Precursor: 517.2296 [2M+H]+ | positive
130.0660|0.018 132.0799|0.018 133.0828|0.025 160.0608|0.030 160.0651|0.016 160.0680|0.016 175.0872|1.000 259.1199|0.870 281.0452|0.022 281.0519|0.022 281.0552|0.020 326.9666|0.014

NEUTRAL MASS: 258.1117
FORMULA: C13H14N4O2
PRECURSOR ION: C26H29N8O4+
FRAGMENTS: 259.1199 C13H15N4O2+, 175.0872 C10H11N2O+
NAME: 5-{[(3-methyl-1,2,4-oxadiazol-5-yl)methyl]amino}-1,2,3,4-tetrahydroisoquinolin-1-one
SMILES: C1Cc2c(NCc3nc(C)no3)cccc2C(=O)N1
INSTRUMENT: Bruker timsTOF Pro 2
COLLISION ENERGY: 40 eV
CCS: 206.1
